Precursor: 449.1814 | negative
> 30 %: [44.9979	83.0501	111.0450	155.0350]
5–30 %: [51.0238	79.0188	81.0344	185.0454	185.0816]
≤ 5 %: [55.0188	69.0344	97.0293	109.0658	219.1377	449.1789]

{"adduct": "[M+HCOO]-", "candidate_formulas": "C12H26F2N6O7 (+0.2 ppm), C22H28O7 (-0.8 ppm), C17H29ClN4O5 (+1.4 ppm), C16H33ClO9 (+4.7 ppm); 59 CHNOPSFCl formulas within 5 ppm", "formula": "C22H28O7", "fragments": "155.0350 C7H7O4-; 111.0450 C6H7O2-; 97.0293 C5H5O2-; 83.0501 C5H7O-; 81.0344 C5H5O-; 79.0188 C5H3O-; 51.0238 C4H3-; 44.9979 CHO2-", "smiles": "COC(=O)C=CC=CC(=O)OC1C=C2COC(=O)C2(O)C2(C)CCCC(C)(C)C12", "instrument": "Orbitrap ID-X, MSn scans merged into one pseudo-MS2", "collision_energy": "merged NCE 15/20/40/60"}
